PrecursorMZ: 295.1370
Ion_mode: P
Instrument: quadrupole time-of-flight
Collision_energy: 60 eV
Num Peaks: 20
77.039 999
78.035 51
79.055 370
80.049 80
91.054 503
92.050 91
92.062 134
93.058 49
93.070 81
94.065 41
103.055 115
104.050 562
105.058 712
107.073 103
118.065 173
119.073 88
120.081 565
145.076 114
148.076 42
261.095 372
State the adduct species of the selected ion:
[M+H]+
Formula:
C14H16F2N4O
Which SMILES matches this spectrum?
CN(C)c1cccc(C(=O)Nc2ccn(CC(F)F)n2)c1
